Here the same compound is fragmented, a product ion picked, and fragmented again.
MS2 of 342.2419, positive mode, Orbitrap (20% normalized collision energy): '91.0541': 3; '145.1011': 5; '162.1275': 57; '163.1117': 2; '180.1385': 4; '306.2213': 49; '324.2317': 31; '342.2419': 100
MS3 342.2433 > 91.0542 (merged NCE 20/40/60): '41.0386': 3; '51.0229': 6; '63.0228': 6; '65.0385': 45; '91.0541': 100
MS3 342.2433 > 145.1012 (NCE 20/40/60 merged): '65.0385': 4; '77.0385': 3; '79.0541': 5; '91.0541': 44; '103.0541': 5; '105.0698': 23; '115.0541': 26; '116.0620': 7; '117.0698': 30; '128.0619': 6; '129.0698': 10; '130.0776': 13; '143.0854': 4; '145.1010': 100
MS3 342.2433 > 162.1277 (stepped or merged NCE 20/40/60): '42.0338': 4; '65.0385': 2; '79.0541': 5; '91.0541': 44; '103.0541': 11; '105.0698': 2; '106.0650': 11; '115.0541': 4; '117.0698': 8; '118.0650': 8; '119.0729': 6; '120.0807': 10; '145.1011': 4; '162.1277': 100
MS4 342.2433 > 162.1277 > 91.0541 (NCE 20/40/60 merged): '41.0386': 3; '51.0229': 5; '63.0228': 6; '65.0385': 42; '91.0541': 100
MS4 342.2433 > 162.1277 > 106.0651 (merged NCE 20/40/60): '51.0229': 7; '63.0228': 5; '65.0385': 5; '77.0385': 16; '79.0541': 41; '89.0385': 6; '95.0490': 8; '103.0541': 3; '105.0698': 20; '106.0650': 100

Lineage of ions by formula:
C22H32NO2+ -(C15H25NO2)-> C7H7+
C22H32NO2+ -(C11H19NO2)-> C11H13+
C22H32NO2+ -(C11H16O2)-> C11H16N+ -(C4H9N)-> C7H7+
C22H32NO2+ -(C11H16O2)-> C11H16N+ -(C4H8)-> C7H8N+
ADDUCT: [M+H]+
FORMULA: C22H31NO2
SMILES: c1cccc(C(O)C(CCC)NC(CCC)C(O)c2ccccc2)c1
